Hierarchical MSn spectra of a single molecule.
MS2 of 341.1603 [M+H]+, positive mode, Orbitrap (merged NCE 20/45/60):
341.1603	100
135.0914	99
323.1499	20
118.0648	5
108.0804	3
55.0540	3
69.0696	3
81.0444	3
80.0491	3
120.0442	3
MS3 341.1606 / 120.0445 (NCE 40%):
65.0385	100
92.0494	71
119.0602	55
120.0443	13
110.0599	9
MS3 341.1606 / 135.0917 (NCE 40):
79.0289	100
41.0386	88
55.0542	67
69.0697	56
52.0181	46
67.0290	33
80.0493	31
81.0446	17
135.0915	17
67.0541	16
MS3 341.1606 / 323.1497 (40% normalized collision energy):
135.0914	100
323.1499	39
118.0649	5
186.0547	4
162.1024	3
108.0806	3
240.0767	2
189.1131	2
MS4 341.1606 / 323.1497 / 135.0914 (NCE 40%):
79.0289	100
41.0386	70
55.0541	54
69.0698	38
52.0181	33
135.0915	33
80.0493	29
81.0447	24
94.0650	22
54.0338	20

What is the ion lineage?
C18H21N4O3+, minus C11H15N3O2 gives C7H6NO+
C18H21N4O3+, minus H2O gives C18H19N4O2+
Formula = C18H20N4O3
Smiles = COC(=O)c1ccc(NC(=O)c2cc(N3CCCCC3)ncn2)cc1
